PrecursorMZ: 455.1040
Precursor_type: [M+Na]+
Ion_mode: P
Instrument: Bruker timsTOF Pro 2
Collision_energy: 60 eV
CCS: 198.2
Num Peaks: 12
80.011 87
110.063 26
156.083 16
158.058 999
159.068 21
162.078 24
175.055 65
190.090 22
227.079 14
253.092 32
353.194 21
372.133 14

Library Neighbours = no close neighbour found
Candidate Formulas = C21H21FN2O5S (-1.7 ppm), C11H26Cl2N10S2 (-2.9 ppm), C14H23F3N4O4S2 (+8.1 ppm); 275 CHNOPSFCl formulas within 10 ppm
Formula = C21H21FN2O5S
Groups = amide, methoxy, aniline nitrogen, sulfonamide, benzene ring, furan, aryl fluoride
Name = N-[(furan-2-yl)methyl]-2-[N-(2-methoxyphenyl)-4-fluorobenzenesulfonamido]-N-methylacetamide
Smiles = C(=O)(CN(c1ccccc1OC)S(=O)(=O)c1ccc(F)cc1)N(C)Cc1ccco1
